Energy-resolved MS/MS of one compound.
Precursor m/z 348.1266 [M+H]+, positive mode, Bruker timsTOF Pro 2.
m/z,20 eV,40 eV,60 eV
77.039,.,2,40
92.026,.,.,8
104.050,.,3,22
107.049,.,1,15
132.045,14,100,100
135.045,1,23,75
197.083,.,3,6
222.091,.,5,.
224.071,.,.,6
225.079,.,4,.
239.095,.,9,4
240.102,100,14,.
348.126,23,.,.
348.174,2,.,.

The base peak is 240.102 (C15H14NO2+) when the collision energy is low and 132.045 (C8H6NO+) when it is high.
Which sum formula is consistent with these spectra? C18H21NO4S. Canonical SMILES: COc1ccc(C(=O)Nc2cccc(CS(=O)(=O)C(C)C)c2)cc1.
